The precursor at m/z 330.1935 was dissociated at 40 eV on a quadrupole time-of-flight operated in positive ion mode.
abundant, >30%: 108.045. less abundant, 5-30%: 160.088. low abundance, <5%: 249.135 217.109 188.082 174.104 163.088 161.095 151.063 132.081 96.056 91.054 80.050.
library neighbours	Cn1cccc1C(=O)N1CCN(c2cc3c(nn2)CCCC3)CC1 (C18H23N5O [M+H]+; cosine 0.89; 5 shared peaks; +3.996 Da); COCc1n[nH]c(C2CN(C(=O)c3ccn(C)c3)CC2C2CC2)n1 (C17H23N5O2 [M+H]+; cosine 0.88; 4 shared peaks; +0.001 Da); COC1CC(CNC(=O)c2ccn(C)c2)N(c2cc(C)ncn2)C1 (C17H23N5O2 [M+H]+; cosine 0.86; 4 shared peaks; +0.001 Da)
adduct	[M+H]+
candidate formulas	C17H23N5O2 (+3.2 ppm), C13H29ClFN3O3 (-5.8 ppm), C16H27NO6 (+7.2 ppm), C11H28ClN5O4 (+9.8 ppm); 25 CHNOPSFCl formulas within 10 ppm
formula	C17H23N5O2
fragments	217.109 C11H13N4O+, 188.082 C10H10N3O+, 160.088 C9H10N3+, 108.045 C6H6NO+, 80.050 C5H6N+
groups	amide, methoxy, pyrrolidine
smiles	COCc1n[nH]c(C2CN(C(=O)c3cccn3C)CC2C2CC2)n1
